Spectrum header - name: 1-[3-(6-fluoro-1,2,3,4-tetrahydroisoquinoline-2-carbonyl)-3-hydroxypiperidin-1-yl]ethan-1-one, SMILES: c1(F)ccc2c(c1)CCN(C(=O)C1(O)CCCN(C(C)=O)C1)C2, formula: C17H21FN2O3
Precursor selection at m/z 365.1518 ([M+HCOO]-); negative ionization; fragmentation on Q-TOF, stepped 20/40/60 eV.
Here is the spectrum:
98.060 <6.1> C5H8NO- / 101.039 <2.6> C8H5- / 113.018 <4.8> / 121.044 <5.4> C8H6F- / 138.036 <3.3> / 140.072 <89.5> C7H10NO2- / 148.057 <10.7> C9H7FN- / 150.072 <4.5> C9H9FN- / 277.136 <9.6> C15H18FN2O2- / 319.146 <100.0> C17H20FN2O3- / 321.147 <6.4>
Ion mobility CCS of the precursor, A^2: 184.5
